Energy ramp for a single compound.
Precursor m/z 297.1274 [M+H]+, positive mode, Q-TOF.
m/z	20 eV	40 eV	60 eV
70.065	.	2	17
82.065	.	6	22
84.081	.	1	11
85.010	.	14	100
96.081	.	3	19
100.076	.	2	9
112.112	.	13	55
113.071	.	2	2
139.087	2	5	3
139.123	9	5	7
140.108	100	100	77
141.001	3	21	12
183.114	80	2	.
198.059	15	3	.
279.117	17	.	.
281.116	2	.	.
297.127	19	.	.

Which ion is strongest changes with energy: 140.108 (C8H14NO+) at the low end, 85.010 (C4H5S+) at the high end.
1. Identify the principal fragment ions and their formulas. 279.117 C14H19N2O2S+; 198.059 C9H12NO2S+; 183.114 C9H15N2O2+; 141.001 C6H5O2S+; 140.108 C8H14NO+; 112.112 C7H14N+; 96.081 C6H10N+; 85.010 C4H5S+
2. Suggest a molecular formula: C14H20N2O3S
3. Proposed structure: CSc1ccc(C(=O)NCC(C)N2CCCCC2=O)o1
